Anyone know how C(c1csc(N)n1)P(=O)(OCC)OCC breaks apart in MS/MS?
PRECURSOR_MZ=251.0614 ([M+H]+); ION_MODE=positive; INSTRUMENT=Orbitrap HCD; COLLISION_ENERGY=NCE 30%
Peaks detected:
large: 194.9990 [C4H8N2O3PS+],176.9884 [C4H6N2O2PS+],223.0305 [C6H12N2O3PS+]
medium: 115.0325 [C4H7N2S+],113.0168 [C4H5N2S+],251.0616 [C8H16N2O3PS+]
small: 205.0199 [C6H10N2O2PS+]
